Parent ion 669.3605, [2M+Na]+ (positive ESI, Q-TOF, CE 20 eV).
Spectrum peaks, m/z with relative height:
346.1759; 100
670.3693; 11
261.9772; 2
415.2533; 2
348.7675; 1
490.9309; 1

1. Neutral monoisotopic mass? 323.1858
2. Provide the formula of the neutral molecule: C17H21N7
3. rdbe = 11
